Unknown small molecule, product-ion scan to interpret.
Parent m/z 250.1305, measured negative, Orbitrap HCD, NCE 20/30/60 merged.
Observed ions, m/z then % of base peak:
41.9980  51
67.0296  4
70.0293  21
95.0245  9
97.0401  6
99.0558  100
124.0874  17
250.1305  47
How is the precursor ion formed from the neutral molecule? [M-H]-. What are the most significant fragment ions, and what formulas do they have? 124.0874 C6H10N3-, 99.0558 C4H7N2O-, 95.0245 C4H3N2O-, 70.0293 C3H4NO-, 41.9980 CNO-. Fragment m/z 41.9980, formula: CNO-. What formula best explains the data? C11H17N5O2. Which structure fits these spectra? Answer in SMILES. CCc1nn(C)cc1NC(=O)N1CCNC(=O)C1.
